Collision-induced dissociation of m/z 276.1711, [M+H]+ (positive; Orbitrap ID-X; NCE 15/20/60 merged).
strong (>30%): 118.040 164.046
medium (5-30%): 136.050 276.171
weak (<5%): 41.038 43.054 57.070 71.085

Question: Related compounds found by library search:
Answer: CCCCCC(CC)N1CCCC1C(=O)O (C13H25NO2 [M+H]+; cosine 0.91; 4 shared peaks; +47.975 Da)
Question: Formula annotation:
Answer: C15H21N3O2
Question: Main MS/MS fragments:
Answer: 164.046 C7H6N3O2+, 136.050 C6H6N3O+, 118.040 C6H4N3+
Question: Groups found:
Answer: ester; pyrimidine
Question: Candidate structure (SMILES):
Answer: C(CC)(CCCC)COC(=O)c1ncnc2[nH]ccc12
